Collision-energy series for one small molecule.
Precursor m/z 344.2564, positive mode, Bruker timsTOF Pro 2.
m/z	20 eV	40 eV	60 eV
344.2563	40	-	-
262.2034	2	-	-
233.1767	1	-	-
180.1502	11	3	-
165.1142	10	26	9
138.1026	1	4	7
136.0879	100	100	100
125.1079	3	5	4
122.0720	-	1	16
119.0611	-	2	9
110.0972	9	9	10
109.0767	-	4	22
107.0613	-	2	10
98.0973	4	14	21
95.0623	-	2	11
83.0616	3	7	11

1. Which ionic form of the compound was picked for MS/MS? [M+H]+
2. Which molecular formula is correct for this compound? C18H29N7
3. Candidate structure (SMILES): n1cc(C2C(CNCc3cnc(N(C)C)nc3)CCCN2C)n(C)c1
